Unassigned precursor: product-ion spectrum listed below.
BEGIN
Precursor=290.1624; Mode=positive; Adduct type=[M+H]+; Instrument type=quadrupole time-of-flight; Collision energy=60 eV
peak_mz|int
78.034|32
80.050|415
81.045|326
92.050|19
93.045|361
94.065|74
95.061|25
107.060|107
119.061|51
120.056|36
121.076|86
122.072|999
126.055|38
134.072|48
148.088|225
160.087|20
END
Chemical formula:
C14H19N5O2
Deduced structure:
CNC(=O)C1CC(=O)N(C2CN(c3ccnc(C)n3)C2)C1
